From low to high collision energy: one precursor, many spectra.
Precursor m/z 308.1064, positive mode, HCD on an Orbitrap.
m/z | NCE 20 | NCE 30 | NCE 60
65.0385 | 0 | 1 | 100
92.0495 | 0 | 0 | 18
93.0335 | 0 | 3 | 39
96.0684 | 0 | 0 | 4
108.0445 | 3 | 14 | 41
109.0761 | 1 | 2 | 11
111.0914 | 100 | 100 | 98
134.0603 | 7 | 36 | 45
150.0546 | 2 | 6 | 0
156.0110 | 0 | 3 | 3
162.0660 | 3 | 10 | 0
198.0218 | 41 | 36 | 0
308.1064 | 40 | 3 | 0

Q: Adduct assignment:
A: [M+H]+
Q: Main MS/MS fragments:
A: 198.0218 C8H8NO3S+, 134.0603 C8H8NO+, 111.0914 C6H11N2+, 109.0761 C6H9N2+, 92.0495 C6H6N+
Q: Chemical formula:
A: C14H17N3O3S
Q: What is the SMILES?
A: CCc1nc(C)cn1S(=O)(=O)c1ccc(NC(C)=O)cc1
